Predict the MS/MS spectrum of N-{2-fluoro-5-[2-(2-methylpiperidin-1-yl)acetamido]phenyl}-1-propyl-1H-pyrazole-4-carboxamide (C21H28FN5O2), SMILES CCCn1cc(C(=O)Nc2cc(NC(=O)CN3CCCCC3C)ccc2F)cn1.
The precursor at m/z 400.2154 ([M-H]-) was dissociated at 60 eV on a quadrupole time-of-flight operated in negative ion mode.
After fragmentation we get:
(170.036,100)
(125.052,85)
(198.053,77)
(198.030,70)
(241.110,21)
(310.144,12)
(92.027,10)
(198.063,10)
(92.025,10)
(151.031,9)
(267.086,8)
(281.102,7)
(241.104,5)
(240.099,5)
(159.021,5)
(107.057,4)
